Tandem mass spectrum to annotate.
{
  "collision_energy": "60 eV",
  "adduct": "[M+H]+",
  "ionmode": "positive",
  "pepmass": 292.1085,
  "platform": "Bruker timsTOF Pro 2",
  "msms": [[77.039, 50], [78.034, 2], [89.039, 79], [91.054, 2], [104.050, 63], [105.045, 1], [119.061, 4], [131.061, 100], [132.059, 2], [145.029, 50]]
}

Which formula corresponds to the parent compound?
C17H13N3O2
Contained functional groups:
amide; benzene ring; furan; imidazole
Identify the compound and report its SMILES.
O=C(NCc1nc2ccccc2[nH]1)c1cc2ccccc2o1
Common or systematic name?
N-[(1H-1,3-benzodiazol-2-yl)methyl]-1-benzofuran-2-carboxamide
